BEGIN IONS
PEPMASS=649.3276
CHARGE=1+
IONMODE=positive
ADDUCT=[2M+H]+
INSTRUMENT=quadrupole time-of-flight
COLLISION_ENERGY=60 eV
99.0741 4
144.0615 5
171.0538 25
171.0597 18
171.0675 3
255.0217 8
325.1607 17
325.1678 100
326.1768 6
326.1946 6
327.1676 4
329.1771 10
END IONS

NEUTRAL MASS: 324.1586
PRECURSOR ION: C36H41N8O4+
FRAGMENTS: 325.1678 C18H21N4O2+, 171.0538 C10H7N2O+
FORMULA: C18H20N4O2
RDBE: 11
GROUPS: amide, lactam, benzene ring, imidazole
SMILES: O=C(NCC1CC(=O)N(C2CC2)C1)c1cccc(-n2ccnc2)c1
NAME: N-[(1-cyclopropyl-5-oxopyrrolidin-3-yl)methyl]-3-(1H-imidazol-1-yl)benzamide
